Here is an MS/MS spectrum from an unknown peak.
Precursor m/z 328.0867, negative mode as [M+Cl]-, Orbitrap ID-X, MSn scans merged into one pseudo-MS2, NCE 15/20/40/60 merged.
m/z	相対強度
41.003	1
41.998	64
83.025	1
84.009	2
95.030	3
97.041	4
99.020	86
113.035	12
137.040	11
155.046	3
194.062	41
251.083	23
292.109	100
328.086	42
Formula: C14H16FN3O3
Smiles: Cc1nocc1NC(=O)NCC(C)(O)c1ccc(F)cc1
